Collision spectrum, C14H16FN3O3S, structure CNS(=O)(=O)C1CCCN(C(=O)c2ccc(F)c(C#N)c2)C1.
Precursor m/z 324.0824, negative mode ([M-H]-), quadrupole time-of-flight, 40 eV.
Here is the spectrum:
63.963 / 106; 64.971 / 167; 92.989 / 23; 93.997 / 999; 100.020 / 122; 120.026 / 243
